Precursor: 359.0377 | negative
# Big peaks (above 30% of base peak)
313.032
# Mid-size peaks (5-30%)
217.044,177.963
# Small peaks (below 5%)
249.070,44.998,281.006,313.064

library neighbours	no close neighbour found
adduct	[M+HCOO]-
candidate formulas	C12H14N2O4S2 (0.0 ppm), C14H9F3O5 (-2.3 ppm), C14H15ClO4S (+4.9 ppm); 38 CHNOPSFCl formulas within 5 ppm
formula	C12H14N2O4S2
neutral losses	CH2O2 (formic acid from the adduct) to 313.032
rdbe	7
smiles	CCN(c1cccc(O)c1)S(=O)(=O)c1csnc1OC
instrument	Orbitrap ID-X
collision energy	NCE 20%
